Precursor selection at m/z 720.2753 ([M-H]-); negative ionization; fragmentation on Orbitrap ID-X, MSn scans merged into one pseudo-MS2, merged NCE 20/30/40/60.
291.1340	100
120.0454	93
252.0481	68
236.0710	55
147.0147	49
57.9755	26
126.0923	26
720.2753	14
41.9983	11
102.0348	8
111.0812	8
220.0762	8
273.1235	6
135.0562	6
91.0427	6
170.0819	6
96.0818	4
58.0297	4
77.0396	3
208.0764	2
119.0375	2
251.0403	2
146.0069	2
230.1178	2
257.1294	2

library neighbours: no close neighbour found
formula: C41H43N3O7S
fragments: 291.1340 C15H19N2O4-; 252.0481 C15H10NOS-; 147.0147 C8H5NS-; 126.0923 C7H12NO-; 120.0454 C7H6NO-
diagnostic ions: 41.9983 = cyanate
groups: amide; alcohol; thioether; benzene ring
smiles: O=C(CCCCCCC(=O)Nc1ccc(C2OC(CSc3nc(-c4ccccc4)c(-c4ccccc4)o3)CC(c3ccc(CO)cc3)O2)cc1)NO
name: Tubacin
